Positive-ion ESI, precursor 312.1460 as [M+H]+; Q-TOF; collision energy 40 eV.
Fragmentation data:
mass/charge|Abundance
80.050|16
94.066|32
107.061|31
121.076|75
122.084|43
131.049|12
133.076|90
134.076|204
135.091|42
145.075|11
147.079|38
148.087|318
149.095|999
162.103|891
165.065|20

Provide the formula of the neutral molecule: C16H17N5O2. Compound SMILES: Cc1ncc2c(n1)CN(Cc1nnc(-c3occc3C)o1)CC2.
